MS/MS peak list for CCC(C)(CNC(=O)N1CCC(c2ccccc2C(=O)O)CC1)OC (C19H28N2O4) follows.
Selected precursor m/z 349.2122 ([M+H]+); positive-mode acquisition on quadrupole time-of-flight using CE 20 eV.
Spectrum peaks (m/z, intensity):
171.0814:3[C12H11O+] 188.1080:6[C12H14NO+] 189.0963:3 206.1185:4[C12H16NO2+] 214.0872:2[C13H12NO2+] 232.0978:34[C13H14NO3+] 317.1868:100[C18H25N2O3+] 349.2134:7[C19H29N2O4+]
CCS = 189.5
